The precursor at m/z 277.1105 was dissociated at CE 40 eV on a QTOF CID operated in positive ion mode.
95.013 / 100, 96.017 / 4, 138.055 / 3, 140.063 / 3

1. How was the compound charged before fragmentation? [M+H]+
2. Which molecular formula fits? C13H13FN4O2
3. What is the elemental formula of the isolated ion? C13H14FN4O2+
4. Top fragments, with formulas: 138.055 C7H8NO2+; 95.013 C5H3O2+
5. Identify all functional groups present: amide, piperazine, furan, pyrimidine, aryl fluoride
6. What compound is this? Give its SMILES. c1coc(C(=O)N2CCN(c3ncc(F)cn3)CC2)c1
